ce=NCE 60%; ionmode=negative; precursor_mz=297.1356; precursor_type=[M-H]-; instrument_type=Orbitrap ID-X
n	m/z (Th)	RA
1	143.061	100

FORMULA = C16H18N4O2
CLASS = Organic acids and derivatives > Carboxylic acids and derivatives > Amino acids, peptides, and analogues
SMILES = O=C(NCC(=O)N1CCCC1)Nc1ccc2cnccc2c1
